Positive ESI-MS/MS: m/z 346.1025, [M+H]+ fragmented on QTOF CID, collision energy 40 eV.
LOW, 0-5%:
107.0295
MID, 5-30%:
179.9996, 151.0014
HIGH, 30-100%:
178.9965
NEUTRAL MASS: 345.0947
FORMULA: C17H16FN3O2S
FRAGMENTS: 178.9965 C9H4FOS+, 151.0014 C8H4FS+
SMILES: O=C(c1cc2cc(F)ccc2s1)N1CCCCCC1c1ncon1
